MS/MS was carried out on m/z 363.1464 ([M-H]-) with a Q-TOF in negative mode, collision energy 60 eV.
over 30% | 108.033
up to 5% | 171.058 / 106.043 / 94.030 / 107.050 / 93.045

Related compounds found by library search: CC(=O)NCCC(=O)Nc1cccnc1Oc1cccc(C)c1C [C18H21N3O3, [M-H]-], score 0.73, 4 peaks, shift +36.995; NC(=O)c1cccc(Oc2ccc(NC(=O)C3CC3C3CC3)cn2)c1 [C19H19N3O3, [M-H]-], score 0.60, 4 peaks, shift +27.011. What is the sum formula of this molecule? C20H20N4O3. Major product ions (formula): 108.033 C5H4N2O-. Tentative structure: COc1cc(C)ccc1Oc1ccc(NC(=O)NCc2cccnc2)cn1.
